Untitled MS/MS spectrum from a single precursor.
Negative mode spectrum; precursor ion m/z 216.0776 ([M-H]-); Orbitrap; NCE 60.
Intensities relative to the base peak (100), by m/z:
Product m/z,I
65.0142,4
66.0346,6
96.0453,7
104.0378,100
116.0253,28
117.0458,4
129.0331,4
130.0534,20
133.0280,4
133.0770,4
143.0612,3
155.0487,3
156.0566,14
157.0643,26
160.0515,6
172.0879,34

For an [M-H]- ion, the uncharged species has mass 216.0776 + 1.0073 = 217.0849 Da.
Note: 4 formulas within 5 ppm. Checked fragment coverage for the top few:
C11H11N3O2 -1.2 ppm, 100%
C6H12ClN7 +2.8 ppm, 41%
C6H11F4N3O +4.8 ppm, 21%
m/z 172.0879: C10H10N3- (C11H11N3O2); unassigned (C6H12ClN7).
Final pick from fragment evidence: C11H11N3O2, at -1.2 ppm, RDBE 8.
Can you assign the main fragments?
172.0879 C10H10N3-, loss of carbon dioxide (CO2)
160.0515 C8H6N3O-, loss of C3H4O
157.0643 C9H7N3-, loss of C2H3O2
156.0566 C9H6N3-, loss of C2H4O2
133.0280 C6H3N3O-, loss of C5H7O
130.0534 C8H6N2-, loss of C3H4NO2
116.0253 C6H2N3-, loss of C5H8O2
The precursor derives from 6-cyclopropyl-1-methyl-1H-pyrazolo[3,4-b]pyridine-4-carboxylic acid (C11H11N3O2), SMILES Cn1ncc2c(C(=O)O)cc(C3CC3)nc21.
